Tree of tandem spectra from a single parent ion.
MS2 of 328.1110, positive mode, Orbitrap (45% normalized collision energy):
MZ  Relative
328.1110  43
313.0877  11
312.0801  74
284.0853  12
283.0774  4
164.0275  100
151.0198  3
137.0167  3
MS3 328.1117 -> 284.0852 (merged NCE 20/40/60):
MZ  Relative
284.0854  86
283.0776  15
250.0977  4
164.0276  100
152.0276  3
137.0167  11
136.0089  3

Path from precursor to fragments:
C17H18N3O2S+ -(C2H4O)-> C15H14N3OS+
{"adduct": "[M+H]+", "formula": "C17H17N3O2S", "name": "6,7-dimethoxy-2-{[1,3]thiazolo[4,5-c]pyridin-2-yl}-1,2,3,4-tetrahydroisoquinoline", "smiles": "COc1cc2c(cc1OC)CN(c1nc3cnccc3s1)CC2"}
